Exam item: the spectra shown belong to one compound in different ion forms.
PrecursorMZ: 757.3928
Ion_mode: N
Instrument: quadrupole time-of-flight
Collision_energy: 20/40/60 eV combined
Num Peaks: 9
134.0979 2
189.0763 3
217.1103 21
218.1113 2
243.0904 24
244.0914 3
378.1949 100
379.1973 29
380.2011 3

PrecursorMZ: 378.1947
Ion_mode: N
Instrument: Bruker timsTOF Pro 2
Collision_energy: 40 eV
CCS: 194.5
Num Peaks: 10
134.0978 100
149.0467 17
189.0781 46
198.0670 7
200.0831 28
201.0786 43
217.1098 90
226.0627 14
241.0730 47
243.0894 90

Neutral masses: 379.2000 from 757.3928 as [2M-H]-, 379.2020 from 378.1947 as [M-H]-.
What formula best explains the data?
C21H25N5O2
Annotate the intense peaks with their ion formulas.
from the [2M-H]- precursor, 378.1949 C21H24N5O2-, 243.0904 C12H11N4O2-, 217.1103 C11H13N4O-, 189.0763 C9H9N4O-
Resolved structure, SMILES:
CCc1cccc(C)c1NC(=O)CCc1c(C)nc2c(C(N)=O)cnn2c1C
